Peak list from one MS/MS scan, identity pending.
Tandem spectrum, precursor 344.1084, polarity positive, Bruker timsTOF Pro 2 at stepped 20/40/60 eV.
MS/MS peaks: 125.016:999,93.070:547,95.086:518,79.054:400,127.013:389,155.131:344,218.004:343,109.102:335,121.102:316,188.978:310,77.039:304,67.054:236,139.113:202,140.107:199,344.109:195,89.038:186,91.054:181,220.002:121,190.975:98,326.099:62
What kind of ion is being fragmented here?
[M+H]+
Q: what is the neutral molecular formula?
C16H22ClNO3S
Top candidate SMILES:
Cc1ccc(Cl)cc1S(=O)(=O)NCC1CCOC2(CCC2)C1
